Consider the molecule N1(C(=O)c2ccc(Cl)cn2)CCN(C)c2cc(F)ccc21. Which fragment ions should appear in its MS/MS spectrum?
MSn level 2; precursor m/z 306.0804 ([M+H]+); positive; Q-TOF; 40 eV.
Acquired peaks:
(111.995) 24
(139.990) 3
(151.067) 22
(165.083) 11
(166.091) 100
CCS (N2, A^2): 166.8
